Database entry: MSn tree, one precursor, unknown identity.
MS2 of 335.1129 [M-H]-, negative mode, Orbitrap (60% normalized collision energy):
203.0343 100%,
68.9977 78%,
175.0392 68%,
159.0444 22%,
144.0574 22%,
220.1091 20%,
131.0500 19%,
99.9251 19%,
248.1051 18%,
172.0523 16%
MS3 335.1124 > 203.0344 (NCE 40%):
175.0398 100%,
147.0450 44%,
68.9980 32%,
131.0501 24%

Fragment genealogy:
C17H19O7- -(C6H12O3)-> C11H7O4-
Formula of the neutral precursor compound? C17H20O7
Annotation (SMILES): C(COCCc1c(C)c2cc(OC)c(O)c(C=O)c2oc1=O)OC
